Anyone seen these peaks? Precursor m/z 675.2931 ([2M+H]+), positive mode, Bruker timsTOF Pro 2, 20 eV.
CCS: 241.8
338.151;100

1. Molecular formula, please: C19H19N3O3
2. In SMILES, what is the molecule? O=C1CCCC(Cc2nc(COc3ccc4ccccc4c3)no2)N1
